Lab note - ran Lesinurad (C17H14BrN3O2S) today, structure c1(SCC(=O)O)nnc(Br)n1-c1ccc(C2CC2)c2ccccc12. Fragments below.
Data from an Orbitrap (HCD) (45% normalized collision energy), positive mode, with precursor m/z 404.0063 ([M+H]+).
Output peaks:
105.9283 452
132.9392 999
165.0696 182 C13H9+
166.0775 109 C13H10+
167.0852 290 C13H11+
178.0775 76
179.0853 159
181.1013 66
192.0804 86
207.0914 176
219.0914 134 C15H11N2+
220.0993 166
221.1071 430
225.0603 168
239.0635 98
246.1021 171
252.0711 65
264.0587 78 C15H10N3S+
278.0746 247 C16H12N3S+
279.0824 145 C16H13N3S+
